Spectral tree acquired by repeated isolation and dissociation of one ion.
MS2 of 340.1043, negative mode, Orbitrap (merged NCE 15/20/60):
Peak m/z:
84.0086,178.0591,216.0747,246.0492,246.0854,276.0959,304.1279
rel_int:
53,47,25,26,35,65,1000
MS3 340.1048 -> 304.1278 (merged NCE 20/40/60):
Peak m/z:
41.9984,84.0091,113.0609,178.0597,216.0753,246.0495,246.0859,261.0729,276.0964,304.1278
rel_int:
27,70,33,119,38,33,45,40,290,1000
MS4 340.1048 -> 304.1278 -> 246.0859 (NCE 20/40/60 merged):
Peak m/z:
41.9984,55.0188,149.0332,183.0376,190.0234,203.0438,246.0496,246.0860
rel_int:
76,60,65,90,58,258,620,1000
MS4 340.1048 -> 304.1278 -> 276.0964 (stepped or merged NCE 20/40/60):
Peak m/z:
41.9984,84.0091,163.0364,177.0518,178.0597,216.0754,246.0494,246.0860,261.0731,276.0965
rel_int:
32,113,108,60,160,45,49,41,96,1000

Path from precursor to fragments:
C13H18ClF3N3O2- -(ClH)-> C13H17F3N3O2- -(C3H6O)-> C10H11F3N3O-
C13H18ClF3N3O2- -(ClH)-> C13H17F3N3O2- -(C2H4)-> C11H13F3N3O2-
Identify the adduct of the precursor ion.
[M+Cl]-
Based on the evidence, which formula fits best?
C13H18F3N3O2
Suggested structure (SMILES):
C(OC)C1(C(=O)Nc2c(C)c(C(F)(F)F)nn2C)CCC1
